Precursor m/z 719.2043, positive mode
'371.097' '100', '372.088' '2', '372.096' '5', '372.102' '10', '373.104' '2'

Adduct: [2M+Na]+
Neutral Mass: 348.1086
Formula: C18H15F3N2O2
Instrument: Bruker timsTOF Pro 2
Collision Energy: 20 eV
Ccs: 254.6
